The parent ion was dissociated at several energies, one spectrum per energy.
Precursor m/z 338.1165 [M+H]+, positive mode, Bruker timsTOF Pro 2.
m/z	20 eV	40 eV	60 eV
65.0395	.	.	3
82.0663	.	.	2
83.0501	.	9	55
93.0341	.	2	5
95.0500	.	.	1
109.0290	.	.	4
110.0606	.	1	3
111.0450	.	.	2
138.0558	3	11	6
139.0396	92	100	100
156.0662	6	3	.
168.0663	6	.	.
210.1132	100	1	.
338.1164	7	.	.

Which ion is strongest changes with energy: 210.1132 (C11H16NO3+) at the low end, 139.0396 (C7H7O3+) at the high end.
{"fragments": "210.1132 C11H16NO3+, 139.0396 C7H7O3+, 138.0558 C7H8NO2+, 83.0501 C5H7O+", "formula": "C17H20ClNO4", "smiles": "C(CC)(CNC(=O)c1oc(CO)cc1C)Oc1ccccc1Cl"}
